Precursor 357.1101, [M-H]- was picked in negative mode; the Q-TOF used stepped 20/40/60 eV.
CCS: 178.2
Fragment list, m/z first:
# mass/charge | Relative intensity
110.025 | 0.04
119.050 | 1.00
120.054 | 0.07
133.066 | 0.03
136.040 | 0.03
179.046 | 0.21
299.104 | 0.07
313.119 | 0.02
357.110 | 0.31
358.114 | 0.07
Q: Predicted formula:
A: C18H18N2O6
Q: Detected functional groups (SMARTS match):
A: carboxylic acid, amide, benzene ring, pyridine
Q: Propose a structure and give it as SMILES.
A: CC(NC(=O)c1ccc2c(n1)OCCO2)c1ccc(OCC(=O)O)cc1
